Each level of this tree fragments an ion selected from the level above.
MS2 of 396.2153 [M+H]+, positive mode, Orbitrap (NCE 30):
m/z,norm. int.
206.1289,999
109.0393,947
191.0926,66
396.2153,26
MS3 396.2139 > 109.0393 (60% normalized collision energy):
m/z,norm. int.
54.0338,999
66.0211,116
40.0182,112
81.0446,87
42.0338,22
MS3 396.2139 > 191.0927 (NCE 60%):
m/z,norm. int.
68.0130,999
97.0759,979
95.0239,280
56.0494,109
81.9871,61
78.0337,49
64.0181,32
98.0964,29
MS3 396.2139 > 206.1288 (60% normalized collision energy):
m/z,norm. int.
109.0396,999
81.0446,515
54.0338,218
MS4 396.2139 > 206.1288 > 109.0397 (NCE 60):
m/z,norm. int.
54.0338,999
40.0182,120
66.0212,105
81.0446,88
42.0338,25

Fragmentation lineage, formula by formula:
C20H26N7O2+ -(C15H21N5O)-> C5H5N2O+
C20H26N7O2+ -(C11H15N3O)-> C9H11N4O+
C20H26N7O2+ -(C9H10N4O)-> C11H16N3O+ -(C6H11N)-> C5H5N2O+
1. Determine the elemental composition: C20H25N7O2
2. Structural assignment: Cc1cc(C)n(-c2cc(OCC3CCN(C(=O)c4cncn4C)CC3)ncn2)n1
